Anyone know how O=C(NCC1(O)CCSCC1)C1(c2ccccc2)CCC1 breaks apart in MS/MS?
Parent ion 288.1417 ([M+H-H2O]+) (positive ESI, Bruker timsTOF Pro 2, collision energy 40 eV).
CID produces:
{77.039, 0.09}, {79.054, 0.16}, {85.010, 0.06}, {91.054, 0.35}, {103.055, 0.48}, {113.042, 0.27}, {115.055, 0.03}, {116.062, 0.06}, {117.070, 0.06}, {129.070, 0.08}, {131.086, 1.00}
